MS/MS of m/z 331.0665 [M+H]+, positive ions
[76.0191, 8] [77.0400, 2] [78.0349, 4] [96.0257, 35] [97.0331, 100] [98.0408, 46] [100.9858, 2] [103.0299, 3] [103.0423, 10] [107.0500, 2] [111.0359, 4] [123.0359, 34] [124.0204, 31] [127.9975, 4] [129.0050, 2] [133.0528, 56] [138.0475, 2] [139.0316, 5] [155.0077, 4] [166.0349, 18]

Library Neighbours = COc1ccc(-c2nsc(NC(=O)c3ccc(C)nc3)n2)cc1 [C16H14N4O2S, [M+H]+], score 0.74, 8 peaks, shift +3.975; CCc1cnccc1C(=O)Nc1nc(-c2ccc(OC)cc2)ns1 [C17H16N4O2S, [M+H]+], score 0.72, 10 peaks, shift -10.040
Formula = C15H11FN4O2S
Smiles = COc1cccc(-c2nsc(NC(=O)c3ccncc3F)n2)c1
Instrument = Bruker timsTOF Pro 2
Collision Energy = 60 eV
Ccs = 183.4
